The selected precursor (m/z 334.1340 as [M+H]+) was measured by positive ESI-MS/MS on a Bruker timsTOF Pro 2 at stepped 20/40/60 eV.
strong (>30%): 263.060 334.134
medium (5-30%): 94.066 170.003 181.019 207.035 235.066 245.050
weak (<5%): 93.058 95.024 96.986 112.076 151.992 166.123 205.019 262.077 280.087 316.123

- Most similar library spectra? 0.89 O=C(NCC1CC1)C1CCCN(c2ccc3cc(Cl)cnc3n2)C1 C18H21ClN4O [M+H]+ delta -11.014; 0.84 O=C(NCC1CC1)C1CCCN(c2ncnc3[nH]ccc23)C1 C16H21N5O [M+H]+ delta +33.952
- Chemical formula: C15H19N5O2S
- Identify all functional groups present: amide, piperidine
- SMILES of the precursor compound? O=C(NCC1CC1)C1CCCN(c2nnc(-c3ccon3)s2)C1
- Compound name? N-(cyclopropylmethyl)-1-[5-(1,2-oxazol-3-yl)-1,3,4-thiadiazol-2-yl]piperidine-3-carboxamide
